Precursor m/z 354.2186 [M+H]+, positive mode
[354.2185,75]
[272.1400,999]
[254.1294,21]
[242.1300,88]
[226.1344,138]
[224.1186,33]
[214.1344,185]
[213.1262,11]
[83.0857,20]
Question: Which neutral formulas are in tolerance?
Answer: C20H32ClNO2 (-2.4 ppm), C21H27N3O2 (+2.8 ppm), C17H33ClFNO3 (-5.6 ppm), C18H28F5N (-8.1 ppm); 31 CHNOPSFCl formulas within 10 ppm
Question: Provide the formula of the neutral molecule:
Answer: C21H27N3O2
Question: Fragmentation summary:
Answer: 272.1400 C15H18N3O2+; 242.1300 C14H16N3O+; 226.1344 C14H16N3+; 224.1186 C14H14N3+; 214.1344 C13H16N3+
Question: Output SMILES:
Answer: O=C(COC1CCCCC1)Nc1cccc(-c2cn3c(n2)CCCC3)c1
Question: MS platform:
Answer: Bruker timsTOF Pro 2
Question: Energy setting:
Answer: 40 eV
Question: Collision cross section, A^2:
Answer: 203.0
